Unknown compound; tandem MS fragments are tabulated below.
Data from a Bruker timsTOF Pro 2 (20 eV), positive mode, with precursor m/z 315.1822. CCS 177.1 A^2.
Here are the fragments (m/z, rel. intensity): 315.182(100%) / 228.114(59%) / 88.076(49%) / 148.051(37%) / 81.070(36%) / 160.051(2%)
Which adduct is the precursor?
[M+H]+
Write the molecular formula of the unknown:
C17H22N4O2
In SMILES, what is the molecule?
N#Cc1ccc(C(=O)NCC2(N3CCOCC3)CCCC2)nc1
